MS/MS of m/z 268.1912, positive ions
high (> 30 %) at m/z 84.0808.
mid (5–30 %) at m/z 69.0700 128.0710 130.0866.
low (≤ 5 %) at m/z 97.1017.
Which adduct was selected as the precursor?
[M+H-H2O]+
Proposed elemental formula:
C15H27NO4
Q: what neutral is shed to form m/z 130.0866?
C9H14O
Which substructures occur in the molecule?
carboxylic acid, amide, alcohol, piperidine
Structure, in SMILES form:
CCCC(O)(CCC)CC(=O)N1CCCCC1C(=O)O
MS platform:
Bruker timsTOF Pro 2
Which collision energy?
40 eV
Collision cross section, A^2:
164.7
